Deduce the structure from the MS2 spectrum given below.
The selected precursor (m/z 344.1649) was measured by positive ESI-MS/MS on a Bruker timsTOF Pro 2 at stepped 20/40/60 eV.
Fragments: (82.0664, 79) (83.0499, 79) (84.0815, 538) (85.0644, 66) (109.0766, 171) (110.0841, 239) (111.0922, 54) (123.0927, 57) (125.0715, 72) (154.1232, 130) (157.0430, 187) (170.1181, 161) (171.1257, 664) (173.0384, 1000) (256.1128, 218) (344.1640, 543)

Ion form [M+H]+; neutral M computed as 344.1649 - 1.0073 = 343.1576.
Neutral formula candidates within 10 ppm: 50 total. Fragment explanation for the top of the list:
C13H19F2N7O2 +2.3 ppm, 95%
C15H25N3O4S +3.0 ppm, 100%
C9H26N7O3PS +6.1 ppm, 100%
C10H23F2N7O2S -7.5 ppm, 94%
Tied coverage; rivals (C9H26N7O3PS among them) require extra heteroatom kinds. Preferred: C15H25N3O4S, +3.0 ppm, RDBE 5.
So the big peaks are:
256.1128 C11H18N3O2S+, loss of C4H8O2
171.1257 C9H17NO2+, loss of C6H9N2O2S
157.0430 C6H9N2OS+, loss of C9H17NO3
110.0841 C6H10N2+, loss of C9H16NO4S
84.0815 C5H10N+, loss of C10H16N2O4S
Q: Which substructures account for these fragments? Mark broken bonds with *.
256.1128 *CN(CC(*)(C)C)S(=O)(=O)c1c(C)nn(C)c1C
171.1257 *N1CC(C)(C)OC2(CCOC2)C1
110.0841 *c1c(C)nn(C)c1C
Which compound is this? 7,7-dimethyl-9-[(1,3,5-trimethyl-1H-pyrazol-4-yl)sulfonyl]-2,6-dioxa-9-azaspiro[4.5]decane, C15H25N3O4S, SMILES c1(S(=O)(=O)N2CC(C)(C)OC3(CCOC3)C2)c(C)nn(C)c1C.
